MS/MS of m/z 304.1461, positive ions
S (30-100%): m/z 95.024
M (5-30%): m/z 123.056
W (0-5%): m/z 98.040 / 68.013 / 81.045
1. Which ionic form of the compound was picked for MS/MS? [M+H]+
2. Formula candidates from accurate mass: C8H20ClF2N7O (+0.8 ppm), C16H18FN3O2 (+1.7 ppm), C11H19ClFN7 (+4.5 ppm), C11H24F2NO4P (-7.5 ppm), C13H22FN3O2S (-9.4 ppm); 28 CHNOPSFCl formulas within 10 ppm
3. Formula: C16H18FN3O2
4. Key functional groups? amide; benzene ring; pyrazole; aryl fluoride
5. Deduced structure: CCn1cc(C(=O)Nc2ccc(F)cc2OCC2CC2)cn1
6. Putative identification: N-[2-(cyclopropylmethoxy)-4-fluorophenyl]-1-ethyl-1H-pyrazole-4-carboxamide
7. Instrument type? Bruker timsTOF Pro 2
8. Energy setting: 60 eV
9. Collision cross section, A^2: 171.0
